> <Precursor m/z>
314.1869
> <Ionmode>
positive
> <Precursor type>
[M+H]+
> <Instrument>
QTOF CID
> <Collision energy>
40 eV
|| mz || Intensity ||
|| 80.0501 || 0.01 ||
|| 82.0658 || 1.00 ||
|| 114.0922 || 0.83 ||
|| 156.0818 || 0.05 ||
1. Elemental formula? C18H23N3O2
2. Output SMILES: COC1CC(C(=O)NCCc2cnc3ccccc3c2)N(C)C1
